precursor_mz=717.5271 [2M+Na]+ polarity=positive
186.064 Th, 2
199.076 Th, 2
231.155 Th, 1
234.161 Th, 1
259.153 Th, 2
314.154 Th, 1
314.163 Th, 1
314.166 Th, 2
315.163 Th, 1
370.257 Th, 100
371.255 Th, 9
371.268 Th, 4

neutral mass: 347.2685
formula: C19H33N5O
fragments: 370.257 C19H33N5NaO+
groups: amide; tertiary amine; piperidine; imidazole
smiles: CCN1CCCCC1C(=O)N1CCCN(Cc2nccn2CC)CC1
name: 1-[(1-ethyl-1H-imidazol-2-yl)methyl]-4-(1-ethylpiperidine-2-carbonyl)-1,4-diazepane
instrument: Bruker timsTOF Pro 2
collision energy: 20/40/60 eV combined
ccs: 265.7
